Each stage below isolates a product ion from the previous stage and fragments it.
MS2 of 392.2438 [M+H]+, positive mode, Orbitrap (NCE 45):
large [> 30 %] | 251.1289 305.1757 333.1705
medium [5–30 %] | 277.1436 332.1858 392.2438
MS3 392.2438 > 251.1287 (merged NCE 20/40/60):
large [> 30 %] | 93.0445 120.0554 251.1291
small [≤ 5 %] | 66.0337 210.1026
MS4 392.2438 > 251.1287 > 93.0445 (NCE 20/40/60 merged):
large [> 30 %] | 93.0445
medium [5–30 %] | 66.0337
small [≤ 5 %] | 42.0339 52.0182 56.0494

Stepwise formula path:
C23H30N5O+ -(C8H15NO)-> C15H15N4+
{"formula": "C23H29N5O", "name": "1-[2-(2,4-DIMETHYLPHENYL)PYRAZOLO[1,5-A]PYRAZIN-4-YL]-N-(PROPAN-2-YL)PIPERIDINE-4-CARBOXAMIDE", "smiles": "Cc1ccc(-c2cc3c(N4CCC(C(=O)NC(C)C)CC4)nccn3n2)c(C)c1"}
